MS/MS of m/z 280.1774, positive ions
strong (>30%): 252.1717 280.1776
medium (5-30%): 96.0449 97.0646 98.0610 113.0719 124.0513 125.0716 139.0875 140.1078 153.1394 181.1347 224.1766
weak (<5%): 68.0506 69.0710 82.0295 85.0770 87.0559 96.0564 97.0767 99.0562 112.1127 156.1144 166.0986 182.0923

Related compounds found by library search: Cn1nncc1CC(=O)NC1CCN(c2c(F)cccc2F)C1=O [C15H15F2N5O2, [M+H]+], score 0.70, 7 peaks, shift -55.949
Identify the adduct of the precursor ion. [M+H]+
Possible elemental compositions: C13H21N5O2 (+2.1 ppm), C11H26N3O3P (-3.8 ppm), C8H22ClN9 (+5.2 ppm), C10H25N5O2S (-9.9 ppm); 8 CHNOPSFCl formulas within 10 ppm
Identify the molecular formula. C13H21N5O2
Give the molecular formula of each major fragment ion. 140.1078 C8H14NO+; 124.0513 C5H6N3O+; 97.0646 C6H9O+
Which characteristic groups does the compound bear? amide, lactam, piperazine
Suggested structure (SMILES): CC(C)CC1C(=O)NCCN1C(=O)Cc1cnnn1C
Instrument: Bruker timsTOF Pro 2
Energy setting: stepped 20/40/60 eV
CCS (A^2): 170.4
